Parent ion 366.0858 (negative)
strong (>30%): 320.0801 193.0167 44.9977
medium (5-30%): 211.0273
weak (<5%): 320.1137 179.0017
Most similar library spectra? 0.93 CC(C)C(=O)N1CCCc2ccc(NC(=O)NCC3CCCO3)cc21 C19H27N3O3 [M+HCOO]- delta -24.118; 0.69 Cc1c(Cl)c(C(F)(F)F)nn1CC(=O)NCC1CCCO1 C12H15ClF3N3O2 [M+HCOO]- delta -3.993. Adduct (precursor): [M+HCOO]-. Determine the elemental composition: C15H16ClN3O3. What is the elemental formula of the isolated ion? C16H17ClN3O5-. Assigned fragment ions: 320.0801 C15H15ClN3O3-, 193.0167 C9H6ClN2O-. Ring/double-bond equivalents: 9. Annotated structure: O=C(Cn1cnc2cc(Cl)ccc2c1=O)NCC1CCCO1. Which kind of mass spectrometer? Orbitrap ID-X. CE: NCE 20%.
